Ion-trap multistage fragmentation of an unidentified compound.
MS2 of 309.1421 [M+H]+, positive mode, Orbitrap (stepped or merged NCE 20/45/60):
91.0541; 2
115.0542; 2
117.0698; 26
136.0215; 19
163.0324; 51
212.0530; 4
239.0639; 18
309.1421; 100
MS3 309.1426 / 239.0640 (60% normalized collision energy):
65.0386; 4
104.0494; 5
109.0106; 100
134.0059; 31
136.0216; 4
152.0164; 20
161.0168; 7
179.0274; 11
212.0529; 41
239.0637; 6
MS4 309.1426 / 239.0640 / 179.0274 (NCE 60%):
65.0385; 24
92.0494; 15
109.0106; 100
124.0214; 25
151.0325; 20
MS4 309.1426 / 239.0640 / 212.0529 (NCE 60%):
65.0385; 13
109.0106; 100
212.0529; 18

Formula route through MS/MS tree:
C19H21N2S+, minus C5H10 gives C14H11N2S+, minus CHN gives C13H10NS+
1. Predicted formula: C19H20N2S
2. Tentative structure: CC(C)C1CN2C(=NC1c1ccccc1)Sc1ccccc12
